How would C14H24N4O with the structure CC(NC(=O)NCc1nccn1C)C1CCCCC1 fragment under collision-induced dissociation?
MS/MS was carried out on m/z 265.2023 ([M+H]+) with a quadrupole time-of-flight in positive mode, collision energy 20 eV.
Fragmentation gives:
mz 95.061; rel 0.665 | mz 112.088; rel 0.925 | mz 138.067; rel 1.000 | mz 265.203; rel 0.080
Collision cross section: 170.2
